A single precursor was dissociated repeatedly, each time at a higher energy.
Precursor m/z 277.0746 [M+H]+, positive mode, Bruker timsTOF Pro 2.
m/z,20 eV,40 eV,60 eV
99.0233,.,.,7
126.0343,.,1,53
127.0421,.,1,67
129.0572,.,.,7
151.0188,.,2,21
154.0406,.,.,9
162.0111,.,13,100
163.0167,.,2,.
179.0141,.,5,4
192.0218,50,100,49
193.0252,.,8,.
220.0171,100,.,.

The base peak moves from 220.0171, C11H7ClNO2+, at the lowest energy to 162.0111, C9H5ClN+, at the highest.
Formula	C14H13ClN2O2
Smiles	O=C(COc1ccc(Cl)c2cccnc12)NC1CC1
